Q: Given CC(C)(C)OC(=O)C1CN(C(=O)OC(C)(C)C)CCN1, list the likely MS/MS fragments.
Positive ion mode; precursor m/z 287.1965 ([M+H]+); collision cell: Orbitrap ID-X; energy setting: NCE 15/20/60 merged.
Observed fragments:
Abundant [> 30 %]: m/z 85.076 [C4H9N2+] 131.081 [C5H11N2O2+] 175.071 [C6H11N2O4+]
Less abundant [5–30 %]: m/z 56.049 [C3H6N+] 57.070 [C4H9+] 129.065 [C5H9N2O2+]
Low abundance [≤ 5 %]: m/z 83.060 [C4H7N2+] 102.054 [C4H8NO2+] 231.134 [C10H19N2O4+]
